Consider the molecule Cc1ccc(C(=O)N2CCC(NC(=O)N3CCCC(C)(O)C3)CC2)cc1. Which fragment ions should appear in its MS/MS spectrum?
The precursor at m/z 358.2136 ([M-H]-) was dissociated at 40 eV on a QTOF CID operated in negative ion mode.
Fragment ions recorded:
(80.052,0.31) "C5H6N-"
(98.062,1.00) "C5H8NO-"
(114.094,0.61) "C6H12NO-"
(134.063,0.11) "C8H8NO-"
(243.112,0.05)
